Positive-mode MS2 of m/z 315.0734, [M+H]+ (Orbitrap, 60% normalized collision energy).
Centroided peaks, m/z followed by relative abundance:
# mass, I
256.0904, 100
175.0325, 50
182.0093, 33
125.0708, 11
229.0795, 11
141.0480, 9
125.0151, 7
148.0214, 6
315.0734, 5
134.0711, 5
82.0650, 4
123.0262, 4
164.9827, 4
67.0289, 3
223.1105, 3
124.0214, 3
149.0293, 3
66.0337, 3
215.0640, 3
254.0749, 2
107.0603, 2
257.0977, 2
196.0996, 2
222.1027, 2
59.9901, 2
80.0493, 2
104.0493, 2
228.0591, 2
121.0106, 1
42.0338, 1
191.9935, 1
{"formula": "C15H14N4S2", "rdbe": "11", "smiles": "Cc1cc(C)nc(Sc2ncnc3sc4c(c23)CCC4)n1"}
